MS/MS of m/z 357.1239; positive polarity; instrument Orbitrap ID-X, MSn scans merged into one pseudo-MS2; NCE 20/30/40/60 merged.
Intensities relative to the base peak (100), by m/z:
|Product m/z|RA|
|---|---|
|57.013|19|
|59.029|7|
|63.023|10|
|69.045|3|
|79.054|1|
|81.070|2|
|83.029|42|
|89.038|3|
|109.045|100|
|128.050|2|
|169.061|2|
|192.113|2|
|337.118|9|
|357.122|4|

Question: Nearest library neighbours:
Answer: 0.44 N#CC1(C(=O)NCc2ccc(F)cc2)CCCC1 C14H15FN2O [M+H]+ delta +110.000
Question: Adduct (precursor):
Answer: [M+H]+
Question: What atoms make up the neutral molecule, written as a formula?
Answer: C19H17FN2O4
Question: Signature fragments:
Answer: 109.045 = fluorobenzyl
Question: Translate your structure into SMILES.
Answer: Cn1cc(OCc2ccc(F)cc2)c(=O)cc1C(=O)NCc1ccco1
